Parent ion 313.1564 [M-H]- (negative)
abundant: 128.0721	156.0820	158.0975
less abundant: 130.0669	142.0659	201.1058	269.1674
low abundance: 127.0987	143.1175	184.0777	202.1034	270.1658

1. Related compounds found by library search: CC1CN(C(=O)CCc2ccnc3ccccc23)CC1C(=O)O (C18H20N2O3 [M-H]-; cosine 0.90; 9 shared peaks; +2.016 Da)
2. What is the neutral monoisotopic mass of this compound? 314.1630
3. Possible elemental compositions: C18H22N2O3 (+2.0 ppm), C12H23N6O2P (+5.3 ppm), C11H27N2O6P (+9.6 ppm); 36 CHNOPSFCl formulas within 10 ppm
4. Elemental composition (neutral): C18H22N2O3
5. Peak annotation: 269.1674 C17H21N2O-; 158.0975 C11H12N-; 156.0820 C11H10N-; 142.0659 C10H8N-; 128.0721 C6H10NO2-
6. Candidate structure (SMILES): Cn1cc(CCC(=O)N2CCCC(C(=O)O)C2)c2ccccc21
7. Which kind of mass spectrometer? Bruker timsTOF Pro 2
8. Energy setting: 40 eV
9. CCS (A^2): 175.8
